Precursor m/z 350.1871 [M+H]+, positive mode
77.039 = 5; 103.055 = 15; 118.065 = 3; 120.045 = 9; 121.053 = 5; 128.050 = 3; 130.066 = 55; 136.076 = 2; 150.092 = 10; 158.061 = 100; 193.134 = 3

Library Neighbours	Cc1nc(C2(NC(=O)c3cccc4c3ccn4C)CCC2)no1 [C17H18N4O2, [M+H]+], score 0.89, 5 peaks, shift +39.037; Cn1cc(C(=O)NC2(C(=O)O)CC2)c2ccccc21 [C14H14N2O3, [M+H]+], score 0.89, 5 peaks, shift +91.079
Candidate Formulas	C21H23N3O2 (+2.3 ppm), C18H27ClF3N (+4.0 ppm), C17H29ClFNO3 (-6.2 ppm); 39 CHNOPSFCl formulas within 10 ppm
Formula	C21H23N3O2
Diagnostic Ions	130.066 = indolylmethyl (quinolinium); 77.039 = phenyl
Smiles	COc1ccccc1N1CCN(C(=O)c2c(C)[nH]c3ccccc23)CC1
Name	3-[4-(2-methoxyphenyl)piperazine-1-carbonyl]-2-methyl-1H-indole
Instrument	Bruker timsTOF Pro 2
Collision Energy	60 eV
Ccs	188.7
